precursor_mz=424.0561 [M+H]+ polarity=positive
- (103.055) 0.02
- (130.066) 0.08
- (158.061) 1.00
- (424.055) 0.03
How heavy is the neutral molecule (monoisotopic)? 423.0478. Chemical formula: C18H18ClN3O3S2. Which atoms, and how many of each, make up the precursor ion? C18H19ClN3O3S2+. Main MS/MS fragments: 158.061 C10H8NO+; 130.066 C9H8N+. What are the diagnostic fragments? 130.066 = indolylmethyl (quinolinium). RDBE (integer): 11. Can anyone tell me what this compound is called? 3-{4-[(5-chlorothiophen-2-yl)sulfonyl]piperazine-1-carbonyl}-1-methyl-1H-indole. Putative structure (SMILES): c1c(C(=O)N2CCN(S(=O)(=O)c3ccc(Cl)s3)CC2)c2ccccc2n1C. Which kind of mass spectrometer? Bruker timsTOF Pro 2. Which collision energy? stepped 20/40/60 eV. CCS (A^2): 197.5.
